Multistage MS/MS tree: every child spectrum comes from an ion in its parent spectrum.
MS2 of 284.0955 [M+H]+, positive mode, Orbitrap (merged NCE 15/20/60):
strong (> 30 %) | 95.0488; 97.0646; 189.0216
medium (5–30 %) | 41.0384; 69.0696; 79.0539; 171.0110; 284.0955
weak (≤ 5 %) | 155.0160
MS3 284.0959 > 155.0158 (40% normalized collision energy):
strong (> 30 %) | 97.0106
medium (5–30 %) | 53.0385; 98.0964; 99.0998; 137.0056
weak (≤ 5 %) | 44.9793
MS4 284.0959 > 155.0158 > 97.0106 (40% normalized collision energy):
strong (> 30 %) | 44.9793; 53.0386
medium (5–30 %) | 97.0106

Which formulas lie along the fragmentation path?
C13H18NO4S+ -(C6H11NO2)-> C7H7O2S+ -(C2H2O2)-> C5H5S+
Empirical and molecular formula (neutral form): C13H17NO4S. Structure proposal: COc1ccccc1S(=O)(=O)NC(=O)C1CC1(C)C. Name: (1S)-N-(2-methoxybenzenesulfonyl)-2,2-dimethylcyclopropane-1-carboxamide.
